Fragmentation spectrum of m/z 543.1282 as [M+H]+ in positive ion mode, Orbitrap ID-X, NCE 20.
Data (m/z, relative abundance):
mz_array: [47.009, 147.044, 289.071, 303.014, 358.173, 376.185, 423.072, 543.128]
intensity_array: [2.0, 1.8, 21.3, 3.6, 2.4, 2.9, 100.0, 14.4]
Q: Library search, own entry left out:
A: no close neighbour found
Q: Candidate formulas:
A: C30H22O10 (-0.7 ppm), C17H24ClF5N4O8 (+1.2 ppm), C19H18F4N10O3S (-2.0 ppm); 355 CHNOPSFCl formulas within 5 ppm
Q: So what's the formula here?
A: C30H22O10
Q: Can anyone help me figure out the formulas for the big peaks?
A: 423.072 C22H15O9+; 303.014 C14H7O8+; 289.071 C15H13O6+
Q: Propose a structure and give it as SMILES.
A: O=C1CC(c2ccc(O)cc2)Oc2cc(O)c(-c3c(O)cc(O)c4c3OC(c3ccc(O)cc3)CC4=O)c(O)c21
Q: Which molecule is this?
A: Rhusflavone
Q: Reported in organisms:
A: Toxicodendron succedaneum, Toxicodendron sylvestre
